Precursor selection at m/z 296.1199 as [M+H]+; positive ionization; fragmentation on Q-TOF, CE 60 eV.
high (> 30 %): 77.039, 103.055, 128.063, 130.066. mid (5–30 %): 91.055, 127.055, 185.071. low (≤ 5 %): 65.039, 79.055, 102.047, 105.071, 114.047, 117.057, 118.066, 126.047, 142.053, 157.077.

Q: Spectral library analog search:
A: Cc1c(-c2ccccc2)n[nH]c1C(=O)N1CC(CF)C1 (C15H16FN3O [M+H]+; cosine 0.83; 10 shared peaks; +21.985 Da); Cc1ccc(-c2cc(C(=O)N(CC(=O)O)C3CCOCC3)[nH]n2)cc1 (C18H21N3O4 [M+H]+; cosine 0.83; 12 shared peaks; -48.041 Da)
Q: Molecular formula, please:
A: C17H14FN3O
Q: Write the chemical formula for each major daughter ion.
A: 185.071 C11H9N2O+, 157.077 C10H9N2+, 77.039 C6H5+
Q: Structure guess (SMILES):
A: Cc1ccc(-c2cc(C(=O)Nc3ccccc3F)[nH]n2)cc1
Q: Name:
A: N-(2-fluorophenyl)-3-(4-methylphenyl)-1H-pyrazole-5-carboxamide
